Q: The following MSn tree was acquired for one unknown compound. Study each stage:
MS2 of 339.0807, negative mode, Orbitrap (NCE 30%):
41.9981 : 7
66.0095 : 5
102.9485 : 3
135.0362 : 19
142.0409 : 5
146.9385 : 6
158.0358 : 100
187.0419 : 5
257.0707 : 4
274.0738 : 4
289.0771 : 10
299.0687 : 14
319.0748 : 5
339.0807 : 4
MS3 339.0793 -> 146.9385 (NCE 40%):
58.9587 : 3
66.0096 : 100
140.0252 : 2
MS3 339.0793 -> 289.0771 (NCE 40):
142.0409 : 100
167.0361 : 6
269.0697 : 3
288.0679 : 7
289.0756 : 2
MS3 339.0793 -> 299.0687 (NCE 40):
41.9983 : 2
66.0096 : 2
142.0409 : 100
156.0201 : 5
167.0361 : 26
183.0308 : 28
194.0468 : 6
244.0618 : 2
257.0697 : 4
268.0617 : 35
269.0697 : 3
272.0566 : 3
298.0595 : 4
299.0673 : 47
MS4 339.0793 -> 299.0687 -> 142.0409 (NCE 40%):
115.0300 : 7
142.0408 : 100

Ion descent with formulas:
C16H9F2N6O- -(F2H2)-> C16H7N6O-
Which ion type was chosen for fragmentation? [M-H]-. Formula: C16H10F2N6O. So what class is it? Aniline and substituted anilines. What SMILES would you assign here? Fc1ccccc1Nc1nc2nonc2nc1Nc1ccccc1F.
